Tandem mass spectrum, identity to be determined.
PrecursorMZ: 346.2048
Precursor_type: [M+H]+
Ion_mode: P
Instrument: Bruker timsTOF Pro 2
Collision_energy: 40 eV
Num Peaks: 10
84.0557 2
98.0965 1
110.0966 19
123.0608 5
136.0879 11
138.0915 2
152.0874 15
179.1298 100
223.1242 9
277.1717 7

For [M+H]+ the neutral molecule weighs 346.2048 - 1.0073 = 345.1975.
Of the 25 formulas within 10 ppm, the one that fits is C18H24FN5O (+3.0 ppm, RDBE 9).
The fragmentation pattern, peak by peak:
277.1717 C16H22FN2O+, loss of C2H3N3
223.1242 C12H16FN2O+, loss of C6H9N3
152.0874 C9H11FN+, loss of C9H14N4O
123.0608 C8H8F+, loss of C10H17N5O
110.0966 C7H12N+, loss of C11H13FN4O
Structure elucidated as O=C(CN1CCCC(Cn2cncn2)C1)NCCc1ccc(F)cc1; its formula is C18H24FN5O.
